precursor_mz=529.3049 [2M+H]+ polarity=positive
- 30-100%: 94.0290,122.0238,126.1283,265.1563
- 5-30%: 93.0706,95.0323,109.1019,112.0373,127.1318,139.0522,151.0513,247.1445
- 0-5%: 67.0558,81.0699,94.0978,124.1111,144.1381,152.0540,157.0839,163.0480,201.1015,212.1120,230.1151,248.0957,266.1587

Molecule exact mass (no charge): 264.1474
Anyone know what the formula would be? C14H20N2O3
Assign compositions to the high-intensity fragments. 265.1563 C14H21N2O3+; 126.1283 C8H16N+; 122.0238 C6H4NO2+; 109.1019 C8H13+; 94.0290 C5H4NO+
Tentative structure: CCC1(CO)CCCN(C(=O)c2cccc(=O)[nH]2)C1
What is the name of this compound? 6-[3-ethyl-3-(hydroxymethyl)piperidine-1-carbonyl]-1,2-dihydropyridin-2-one
Instrument: Bruker timsTOF Pro 2
CE: 60 eV
Collision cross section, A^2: 221.6
